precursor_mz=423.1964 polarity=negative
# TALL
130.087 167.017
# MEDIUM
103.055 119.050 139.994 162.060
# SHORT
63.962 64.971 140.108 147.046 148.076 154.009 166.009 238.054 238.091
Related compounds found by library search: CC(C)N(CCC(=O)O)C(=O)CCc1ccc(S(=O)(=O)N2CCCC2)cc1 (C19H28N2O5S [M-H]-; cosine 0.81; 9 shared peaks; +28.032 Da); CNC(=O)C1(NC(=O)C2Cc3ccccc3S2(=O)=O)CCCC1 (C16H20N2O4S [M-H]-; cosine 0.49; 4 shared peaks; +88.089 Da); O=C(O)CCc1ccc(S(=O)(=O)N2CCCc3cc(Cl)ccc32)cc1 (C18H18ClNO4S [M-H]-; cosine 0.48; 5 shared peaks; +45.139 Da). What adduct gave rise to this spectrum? [M-H]-. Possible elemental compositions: C21H32N2O5S (+1.1 ppm), C24H37ClS2 (+2.7 ppm), C12H29N10O5P (-5.5 ppm), C20H35F2O3PS (+5.7 ppm); 121 CHNOPSFCl formulas within 10 ppm. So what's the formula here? C21H32N2O5S. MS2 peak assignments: 238.091 C12H16NO2S-; 167.017 C8H7O2S-; 162.060 C6H12NO2S-; 154.009 C7H6O2S-; 139.994 C6H4O2S-; 130.087 C6H12NO2-; 103.055 C8H7-; 63.962 O2S-. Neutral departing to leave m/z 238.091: C9H15NO3. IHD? 7. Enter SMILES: CC(C)CC(NC(=O)CCc1ccc(S(=O)(=O)N2CCCCCC2)cc1)C(=O)O. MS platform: Bruker timsTOF Pro 2. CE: 60 eV. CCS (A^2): 197.7.
